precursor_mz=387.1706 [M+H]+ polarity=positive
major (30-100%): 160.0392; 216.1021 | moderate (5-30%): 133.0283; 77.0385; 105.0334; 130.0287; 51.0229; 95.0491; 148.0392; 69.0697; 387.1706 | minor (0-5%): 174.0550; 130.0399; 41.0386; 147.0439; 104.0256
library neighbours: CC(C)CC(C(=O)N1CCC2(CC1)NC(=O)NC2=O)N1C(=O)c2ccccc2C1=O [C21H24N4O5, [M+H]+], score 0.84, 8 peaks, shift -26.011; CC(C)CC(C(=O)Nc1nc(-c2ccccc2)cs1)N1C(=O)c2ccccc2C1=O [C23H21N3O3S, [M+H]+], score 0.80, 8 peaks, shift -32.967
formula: C24H22N2O3
diagnostic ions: 105.0334 = benzoyl; 77.0385 = phenyl
smiles: CC(C)CC(C(=O)Nc1ccc2ccccc2c1)N1C(=O)c2ccccc2C1=O
name: 2-(1,3-dioxo-1,3-dihydro-2H-isoindol-2-yl)-4-methyl-N-(2-naphthyl)pentanamide
instrument: Orbitrap ID-X, MSn scans merged into one pseudo-MS2
collision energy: merged NCE 15/20/40/60
